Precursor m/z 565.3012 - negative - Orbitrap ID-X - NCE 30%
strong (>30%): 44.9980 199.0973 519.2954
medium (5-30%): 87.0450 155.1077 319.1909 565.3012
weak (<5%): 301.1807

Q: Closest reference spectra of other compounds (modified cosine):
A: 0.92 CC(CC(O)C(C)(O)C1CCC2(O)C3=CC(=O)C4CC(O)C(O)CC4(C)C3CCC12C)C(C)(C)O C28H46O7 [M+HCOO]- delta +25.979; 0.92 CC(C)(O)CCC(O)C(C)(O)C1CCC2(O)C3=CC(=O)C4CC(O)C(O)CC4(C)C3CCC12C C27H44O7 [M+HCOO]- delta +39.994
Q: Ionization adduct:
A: [M+HCOO]-
Q: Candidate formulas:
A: C29H44O8 (-1.2 ppm), C25H43ClF6N2 (+2.1 ppm), C24H48Cl2F2N2O3 (+3.8 ppm), C25H45F5O3S (+3.9 ppm), C22H42ClFN8O3 (-4.3 ppm); 84 CHNOPSFCl formulas within 5 ppm
Q: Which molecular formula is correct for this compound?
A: C29H44O8
Q: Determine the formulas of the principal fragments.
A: 519.2954 C29H43O8-; 319.1909 C19H27O4-; 199.0973 C10H15O4-; 87.0450 C4H7O2-; 44.9980 CHO2-
Q: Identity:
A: Cyasterone
Q: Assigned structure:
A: CC1OC(=O)C(C)C1CC(O)C(C)(O)C1CCC2(O)C3=CC(=O)C4CC(O)C(O)CC4(C)C3CCC12C
Q: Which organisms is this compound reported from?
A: Ajuga reptans, Ajuga turkestanica, Cyathula officinalis, among others
